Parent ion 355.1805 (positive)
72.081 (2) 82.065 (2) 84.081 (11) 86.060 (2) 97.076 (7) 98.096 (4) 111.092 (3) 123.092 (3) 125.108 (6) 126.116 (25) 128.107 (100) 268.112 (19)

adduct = [M+H]+
candidate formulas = C13H27FN4O4S (-1.4 ppm), C16H26N4O3S (+1.9 ppm), C13H24F6N2O2 (-2.7 ppm), C10H27N8O2PS (+4.8 ppm); 50 CHNOPSFCl formulas within 10 ppm
formula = C16H26N4O3S
fragments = 268.112 C12H18N3O2S+, 128.107 C7H14NO+, 126.116 C7H14N2+
groups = tertiary amine; sulfonamide; pyridine; piperazine; morpholine
smiles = O=S(=O)(c1cccnc1)N1CCN(C(C)CN2CCOCC2)CC1
name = 4-{2-[4-(pyridine-3-sulfonyl)piperazin-1-yl]propyl}morpholine
instrument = Bruker timsTOF Pro 2
collision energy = 40 eV
ccs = 177.0
